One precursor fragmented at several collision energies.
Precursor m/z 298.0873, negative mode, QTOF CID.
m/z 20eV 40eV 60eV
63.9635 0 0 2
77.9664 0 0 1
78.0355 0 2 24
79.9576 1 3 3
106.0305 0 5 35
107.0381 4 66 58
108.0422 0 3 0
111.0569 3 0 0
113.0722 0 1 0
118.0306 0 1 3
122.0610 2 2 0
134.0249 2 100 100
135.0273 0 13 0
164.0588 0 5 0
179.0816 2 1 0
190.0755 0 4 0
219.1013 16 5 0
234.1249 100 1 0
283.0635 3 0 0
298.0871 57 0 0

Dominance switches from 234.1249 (C12H16N3O2-) to 134.0249 (C7H4NO2-) across the collision energy range.
- Anyone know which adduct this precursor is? [M-H]-
- Elemental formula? C12H17N3O4S
- In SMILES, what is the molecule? C1CCNS(=O)(=O)N1CC(=O)Nc1ccc(OC)cc1
